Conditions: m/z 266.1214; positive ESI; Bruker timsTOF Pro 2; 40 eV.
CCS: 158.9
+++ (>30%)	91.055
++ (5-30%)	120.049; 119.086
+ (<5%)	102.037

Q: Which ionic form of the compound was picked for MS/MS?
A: [M+H]+
Q: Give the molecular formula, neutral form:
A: C14H19NO2S
Q: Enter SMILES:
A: CCC(C(=O)N1CCS(=O)CC1)c1ccccc1
Q: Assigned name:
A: 4-(2-phenylbutanoyl)-1lambda4-thiomorpholin-1-one
